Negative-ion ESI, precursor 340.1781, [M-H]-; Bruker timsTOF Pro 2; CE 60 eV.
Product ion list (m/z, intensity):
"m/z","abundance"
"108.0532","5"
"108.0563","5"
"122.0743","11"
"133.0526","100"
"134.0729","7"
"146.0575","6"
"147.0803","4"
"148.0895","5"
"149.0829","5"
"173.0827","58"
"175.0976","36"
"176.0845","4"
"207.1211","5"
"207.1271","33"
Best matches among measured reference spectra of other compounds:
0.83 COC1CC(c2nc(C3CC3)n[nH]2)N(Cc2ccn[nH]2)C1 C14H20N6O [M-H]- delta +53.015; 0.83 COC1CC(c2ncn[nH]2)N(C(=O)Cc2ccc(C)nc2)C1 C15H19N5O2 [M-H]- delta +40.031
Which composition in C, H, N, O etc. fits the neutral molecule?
C18H23N5O2
To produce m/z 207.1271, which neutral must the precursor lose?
C8H7NO
Molecular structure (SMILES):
COC1CC(c2nc(C3CC3)n[nH]2)N(C(=O)Cc2ccc(C)nc2)C1
